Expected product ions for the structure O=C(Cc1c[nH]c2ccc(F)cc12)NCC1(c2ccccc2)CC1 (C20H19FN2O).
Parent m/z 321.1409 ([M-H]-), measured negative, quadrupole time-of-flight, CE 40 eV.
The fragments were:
No.	m/z (Th)	I(rel) [%]	label
1	126.0345	31	C9H4N-
2	134.0414	8	C8H5FN-
3	146.0409	100	C9H5FN-
4	148.0563	71	C9H7FN-
5	161.0513	12	C9H6FN2-
6	175.0423	4
7	191.0623	6	C10H8FN2O-
8	321.1397	36	C20H18FN2O-
